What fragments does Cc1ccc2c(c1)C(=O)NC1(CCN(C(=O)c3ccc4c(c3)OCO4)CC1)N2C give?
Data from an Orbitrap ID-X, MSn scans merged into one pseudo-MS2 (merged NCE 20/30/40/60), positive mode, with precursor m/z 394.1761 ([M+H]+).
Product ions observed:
# high, over 30%
148.076 [C9H10NO+] / 229.134 [C14H17N2O+] / 212.107 [C14H14NO+] / 149.023 [C8H5O3+] / 65.038 [C5H5+] / 91.054 [C7H7+]
# mid, 5 to 30%
230.081 [C13H12NO3+] / 120.081 [C8H10N+] / 394.177 [C22H24N3O4+] / 197.083 [C13H11NO+] / 200.107 [C13H14NO+] / 184.112 [C13H14N+]
